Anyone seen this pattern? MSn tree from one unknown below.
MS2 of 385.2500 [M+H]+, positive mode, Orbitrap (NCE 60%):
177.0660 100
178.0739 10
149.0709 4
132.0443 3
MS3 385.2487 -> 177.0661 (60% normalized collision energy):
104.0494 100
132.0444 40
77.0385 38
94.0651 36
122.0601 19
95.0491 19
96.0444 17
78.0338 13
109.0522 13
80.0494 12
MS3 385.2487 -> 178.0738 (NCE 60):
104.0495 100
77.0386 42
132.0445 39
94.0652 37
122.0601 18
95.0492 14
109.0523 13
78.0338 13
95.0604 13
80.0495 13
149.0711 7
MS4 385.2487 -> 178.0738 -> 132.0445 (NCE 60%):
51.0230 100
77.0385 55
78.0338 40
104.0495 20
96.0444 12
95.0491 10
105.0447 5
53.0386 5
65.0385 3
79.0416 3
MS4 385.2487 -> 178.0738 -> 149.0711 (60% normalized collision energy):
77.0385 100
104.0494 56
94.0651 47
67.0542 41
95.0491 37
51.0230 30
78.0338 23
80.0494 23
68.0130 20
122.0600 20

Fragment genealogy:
C23H33N2O3+ -(C14H24O)-> C9H9N2O2+
C23H33N2O3+ -(C14H23O)-> C9H10N2O2+ -(CH4NO)-> C8H6NO+
C23H33N2O3+ -(C14H23O)-> C9H10N2O2+ -(CHO)-> C8H9N2O+
Formula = C23H32N2O3
Class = Isoindoles
Smiles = CC1CCC2C(C)(C)C(O)CCC2(C)C12Cc1c(O)cc3c(c1O2)C(N)=NC3
